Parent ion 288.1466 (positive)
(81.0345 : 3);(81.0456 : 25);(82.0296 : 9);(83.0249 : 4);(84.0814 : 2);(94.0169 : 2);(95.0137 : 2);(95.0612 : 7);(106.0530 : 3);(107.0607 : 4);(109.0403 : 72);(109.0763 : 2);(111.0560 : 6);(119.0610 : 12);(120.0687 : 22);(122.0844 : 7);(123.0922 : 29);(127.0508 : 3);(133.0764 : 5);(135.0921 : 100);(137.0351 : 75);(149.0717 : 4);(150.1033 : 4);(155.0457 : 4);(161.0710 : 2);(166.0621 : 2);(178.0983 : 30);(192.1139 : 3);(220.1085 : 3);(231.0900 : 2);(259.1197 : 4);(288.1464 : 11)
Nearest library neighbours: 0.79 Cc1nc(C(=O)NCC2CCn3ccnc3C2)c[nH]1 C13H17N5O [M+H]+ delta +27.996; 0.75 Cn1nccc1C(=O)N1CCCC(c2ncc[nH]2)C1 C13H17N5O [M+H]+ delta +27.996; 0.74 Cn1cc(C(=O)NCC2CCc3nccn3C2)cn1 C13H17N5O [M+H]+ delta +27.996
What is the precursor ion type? [M+H]+
Give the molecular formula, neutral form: C14H17N5O2
Product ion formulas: 178.0983 C9H12N3O+; 137.0351 C6H5N2O2+; 135.0921 C8H11N2+; 123.0922 C7H11N2+; 109.0403 C5H5N2O+
Candidate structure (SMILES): c1cnc(C2CCCN(C(=O)c3ccc(OC)nn3)C2)[nH]1
MS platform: Bruker timsTOF Pro 2
Collision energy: 40 eV
Collision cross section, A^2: 164.8
